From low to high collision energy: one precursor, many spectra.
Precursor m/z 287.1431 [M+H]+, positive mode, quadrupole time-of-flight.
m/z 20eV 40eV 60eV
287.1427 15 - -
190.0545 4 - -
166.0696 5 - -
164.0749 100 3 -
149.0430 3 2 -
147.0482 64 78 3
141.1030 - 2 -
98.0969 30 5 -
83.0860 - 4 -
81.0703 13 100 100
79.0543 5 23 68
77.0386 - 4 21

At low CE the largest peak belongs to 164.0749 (C6H14NO2S+); by high CE, 81.0703 (C6H9+) is largest.
1. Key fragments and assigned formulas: 164.0749 C6H14NO2S+, 147.0482 C6H11O2S+, 98.0969 C6H12N+, 81.0703 C6H9+, 79.0543 C6H7+, 77.0386 C6H5+
2. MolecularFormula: C13H22N2O3S
3. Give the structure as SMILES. C#CC(NC(=O)NCC1CCS(=O)(=O)CC1)C(C)C
4. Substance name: 1-[(1,1-dioxo-1lambda6-thian-4-yl)methyl]-3-(4-methylpent-1-yn-3-yl)urea
